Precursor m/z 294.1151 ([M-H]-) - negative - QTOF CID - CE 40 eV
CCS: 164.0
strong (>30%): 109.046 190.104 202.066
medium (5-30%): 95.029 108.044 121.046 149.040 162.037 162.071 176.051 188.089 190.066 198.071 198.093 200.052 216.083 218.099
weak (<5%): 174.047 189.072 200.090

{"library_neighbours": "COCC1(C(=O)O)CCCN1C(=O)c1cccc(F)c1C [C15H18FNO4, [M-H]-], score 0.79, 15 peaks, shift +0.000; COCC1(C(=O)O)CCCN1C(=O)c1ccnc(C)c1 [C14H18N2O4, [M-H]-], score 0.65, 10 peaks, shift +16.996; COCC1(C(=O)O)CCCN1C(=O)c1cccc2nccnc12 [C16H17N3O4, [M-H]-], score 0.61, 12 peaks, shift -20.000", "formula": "C15H18FNO4", "precursor_ion": "C15H17FNO4-", "fragments": "200.052 C12H7FNO-; 190.104 C12H13FN-; 109.046 C7H6F-", "smiles": "c1(C(=O)N2CCCC2(COC)C(=O)O)cc(F)ccc1C"}
